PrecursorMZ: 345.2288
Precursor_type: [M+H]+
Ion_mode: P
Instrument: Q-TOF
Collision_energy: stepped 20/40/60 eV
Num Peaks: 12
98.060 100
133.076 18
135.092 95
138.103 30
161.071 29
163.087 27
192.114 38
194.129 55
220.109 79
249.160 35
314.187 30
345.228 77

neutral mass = 344.2212
precursor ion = C19H29N4O2+
fragments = 220.109 C11H14N3O2+, 135.092 C8H11N2+, 98.060 C5H8NO+
formula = C19H28N4O2
rdbe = 8
groups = amide, lactam, pyrazole
smiles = Cc1c(C2C(C(=O)NCCC3=CCCCC3)CC(=O)N2C)cnn1C
